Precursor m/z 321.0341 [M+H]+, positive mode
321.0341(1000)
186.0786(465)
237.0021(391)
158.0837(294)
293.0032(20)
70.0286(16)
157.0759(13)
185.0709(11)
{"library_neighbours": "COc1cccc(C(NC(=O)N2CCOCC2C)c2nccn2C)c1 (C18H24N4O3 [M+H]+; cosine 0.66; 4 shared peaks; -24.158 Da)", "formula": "C13H13BrN4O", "precursor_ion": "C13H14BrN4O+", "groups": "amide, benzene ring, aryl bromide", "smiles": "n1cc(C(=O)N2CCc3cc(Br)ccc32)n(CC)n1", "instrument": "Orbitrap ID-X", "collision_energy": "NCE 20"}
